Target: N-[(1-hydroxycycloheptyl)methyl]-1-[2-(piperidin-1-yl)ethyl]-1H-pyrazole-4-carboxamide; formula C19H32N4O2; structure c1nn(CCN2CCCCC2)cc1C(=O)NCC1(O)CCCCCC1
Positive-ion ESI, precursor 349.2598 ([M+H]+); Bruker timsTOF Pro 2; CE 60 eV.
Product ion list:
112.1128 100 C7H14N+
84.0812 5 C5H10N+
110.0977 2 C7H12N+
